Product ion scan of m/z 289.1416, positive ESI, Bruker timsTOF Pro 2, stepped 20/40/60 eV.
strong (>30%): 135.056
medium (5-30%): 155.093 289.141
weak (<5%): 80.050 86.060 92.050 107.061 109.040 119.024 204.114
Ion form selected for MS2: [M+H]+. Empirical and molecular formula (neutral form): C13H16N6O2. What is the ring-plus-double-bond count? 9. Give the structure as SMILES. Cc1ccc(NC(=O)N2CC(O)C(n3ccnn3)C2)cn1.
